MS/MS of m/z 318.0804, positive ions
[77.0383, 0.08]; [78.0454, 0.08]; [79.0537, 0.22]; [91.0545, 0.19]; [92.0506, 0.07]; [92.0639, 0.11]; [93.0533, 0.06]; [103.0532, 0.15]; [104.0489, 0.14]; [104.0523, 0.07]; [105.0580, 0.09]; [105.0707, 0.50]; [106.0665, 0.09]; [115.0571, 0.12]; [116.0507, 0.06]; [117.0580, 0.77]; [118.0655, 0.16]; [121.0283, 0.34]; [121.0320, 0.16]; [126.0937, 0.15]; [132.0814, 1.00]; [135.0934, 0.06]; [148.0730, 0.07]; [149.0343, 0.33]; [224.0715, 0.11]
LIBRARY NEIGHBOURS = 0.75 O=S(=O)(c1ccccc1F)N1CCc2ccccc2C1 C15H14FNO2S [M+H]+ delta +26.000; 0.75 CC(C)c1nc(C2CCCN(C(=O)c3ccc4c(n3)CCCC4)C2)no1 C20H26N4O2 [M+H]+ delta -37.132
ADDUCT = [M+H]+
FORMULA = C16H15NO4S
FRAGMENTS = 132.0814 C9H10N+; 121.0283 C7H5O2+; 104.0489 C7H6N+; 91.0545 C7H7+; 79.0537 C6H7+
DIAGNOSTIC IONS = 77.0383 = phenyl
SMILES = OC(=O)c1cccc(S(=O)(=O)N(CC=C)c2ccccc2)c1
INSTRUMENT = Bruker timsTOF Pro 2
COLLISION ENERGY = 40 eV
CCS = 174.2
